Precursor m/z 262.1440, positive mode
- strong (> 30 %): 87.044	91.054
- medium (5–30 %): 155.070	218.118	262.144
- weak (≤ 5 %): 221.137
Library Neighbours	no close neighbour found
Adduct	[M+H]+
Candidate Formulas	C15H19NO3 (+0.9 ppm), C8H19N7OS (-1.7 ppm), C12H20FNO4 (-3.5 ppm), C9H20N5O2P (+4.8 ppm); 6 CHNOPSFCl formulas within 5 ppm
Formula	C15H19NO3
Diagnostic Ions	91.054 = benzyl/tropylium
Smiles	CC1(C2(C(=O)NCc3ccccc3)CC2)OCCO1
Instrument	Orbitrap ID-X
Collision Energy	NCE 20
